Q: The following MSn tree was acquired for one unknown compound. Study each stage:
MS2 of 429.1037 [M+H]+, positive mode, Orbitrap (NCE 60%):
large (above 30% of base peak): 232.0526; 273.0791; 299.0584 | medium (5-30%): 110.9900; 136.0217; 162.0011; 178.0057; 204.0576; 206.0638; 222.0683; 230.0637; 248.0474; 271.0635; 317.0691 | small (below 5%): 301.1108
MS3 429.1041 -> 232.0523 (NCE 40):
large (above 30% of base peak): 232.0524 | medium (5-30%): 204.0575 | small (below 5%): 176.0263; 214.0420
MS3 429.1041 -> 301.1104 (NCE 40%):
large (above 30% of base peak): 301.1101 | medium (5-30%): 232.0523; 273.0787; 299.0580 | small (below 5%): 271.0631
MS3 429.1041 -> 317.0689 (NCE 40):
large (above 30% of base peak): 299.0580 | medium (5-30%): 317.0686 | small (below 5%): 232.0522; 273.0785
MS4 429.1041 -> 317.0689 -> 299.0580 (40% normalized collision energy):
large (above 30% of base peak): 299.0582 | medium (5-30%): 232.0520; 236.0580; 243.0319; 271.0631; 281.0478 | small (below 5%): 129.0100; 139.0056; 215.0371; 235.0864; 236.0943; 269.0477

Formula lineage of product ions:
C22H22ClN2O3S+ -(C9H11NO2S)-> C13H11ClNO+
C22H22ClN2O3S+ -(C5H4O2S)-> C17H18ClN2O+
C22H22ClN2O3S+ -(C6H8S)-> C16H14ClN2O3+ -(H2O)-> C16H12ClN2O2+
Question: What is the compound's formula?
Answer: C22H21ClN2O3S
Question: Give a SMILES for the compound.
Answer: CCOC(=O)C1=C(N)N(c2ccc(Cl)cc2)C2=C(C(=O)CCC2)C1c1cccs1
Question: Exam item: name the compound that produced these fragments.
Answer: ethyl 2-amino-1-(4-chlorophenyl)-5-oxo-4-(2-thienyl)-1,4,5,6,7,8-hexahydro-3-quinolinecarboxylate
